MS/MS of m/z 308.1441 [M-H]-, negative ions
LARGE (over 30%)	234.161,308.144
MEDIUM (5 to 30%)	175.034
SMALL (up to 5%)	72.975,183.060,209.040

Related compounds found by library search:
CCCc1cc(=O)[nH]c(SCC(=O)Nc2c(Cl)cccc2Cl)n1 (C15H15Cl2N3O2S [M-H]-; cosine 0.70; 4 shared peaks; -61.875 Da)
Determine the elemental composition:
C15H23N3O2S
Precursor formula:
C15H22N3O2S-
Fragmentation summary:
183.060 C8H11N2OS-
Predicted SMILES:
CCc1c(C)[nH]c(SCC(=O)NC2CCCCC2)nc1=O
Instrument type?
Orbitrap ID-X
Collision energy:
NCE 20
